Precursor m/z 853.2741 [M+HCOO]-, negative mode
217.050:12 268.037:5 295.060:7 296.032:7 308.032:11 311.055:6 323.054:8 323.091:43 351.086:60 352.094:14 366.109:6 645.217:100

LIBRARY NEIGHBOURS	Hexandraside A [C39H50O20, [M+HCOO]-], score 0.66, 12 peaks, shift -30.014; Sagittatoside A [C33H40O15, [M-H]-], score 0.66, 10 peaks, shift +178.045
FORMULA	C38H48O19
CLASS	Phenylpropanoids and polyketides > Flavonoids > Flavonoid glycosides
NP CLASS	Shikimates and Phenylpropanoids > Flavonoids > Flavonols
SMILES	COc1ccc(-c2oc3c(CC=C(C)C)c(OC4OC(CO)C(O)C(O)C4O)cc(O)c3c(=O)c2OC2OC(C)C(O)C(O)C2OC2OCC(O)C(O)C2O)cc1
NAME	Epimedin B
MAIN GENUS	Epimedium
INSTRUMENT	Orbitrap ID-X
COLLISION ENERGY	NCE 15/20/60 merged
